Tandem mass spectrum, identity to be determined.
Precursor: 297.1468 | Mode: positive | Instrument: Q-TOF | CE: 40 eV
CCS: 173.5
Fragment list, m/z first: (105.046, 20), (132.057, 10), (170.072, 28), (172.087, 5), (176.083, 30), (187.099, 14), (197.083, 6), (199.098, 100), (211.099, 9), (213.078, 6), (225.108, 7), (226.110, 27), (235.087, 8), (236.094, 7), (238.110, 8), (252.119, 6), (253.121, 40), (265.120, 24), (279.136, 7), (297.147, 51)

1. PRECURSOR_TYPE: [M+H]+
2. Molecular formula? C15H16N6O
3. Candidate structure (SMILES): Cc1cc(Nc2cnn(CCO)c2)nc(-c2ccccn2)n1
4. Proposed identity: 2-(4-{[6-methyl-2-(pyridin-2-yl)pyrimidin-4-yl]amino}-1H-pyrazol-1-yl)ethan-1-ol
